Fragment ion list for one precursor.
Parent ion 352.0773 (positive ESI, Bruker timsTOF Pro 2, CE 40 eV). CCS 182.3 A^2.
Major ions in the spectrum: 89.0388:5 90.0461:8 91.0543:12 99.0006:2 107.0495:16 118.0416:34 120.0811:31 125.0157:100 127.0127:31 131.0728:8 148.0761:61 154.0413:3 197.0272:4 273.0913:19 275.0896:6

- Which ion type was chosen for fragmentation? [M+H]+
- Which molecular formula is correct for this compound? C17H18ClNO3S
- 2D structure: CN(Cc1cccc(Cl)c1)C(=O)c1ccc(CS(C)(=O)=O)cc1
